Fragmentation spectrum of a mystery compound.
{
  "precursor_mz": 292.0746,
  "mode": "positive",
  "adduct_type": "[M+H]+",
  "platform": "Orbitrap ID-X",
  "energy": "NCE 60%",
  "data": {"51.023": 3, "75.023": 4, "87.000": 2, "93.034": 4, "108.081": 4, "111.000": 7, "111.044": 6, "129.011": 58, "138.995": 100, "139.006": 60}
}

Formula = C15H14ClNO3
Smiles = c1(C(=O)c2ccc(Cl)cc2)c(C)cc(CC(=O)O)n1C
Name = zomepirac
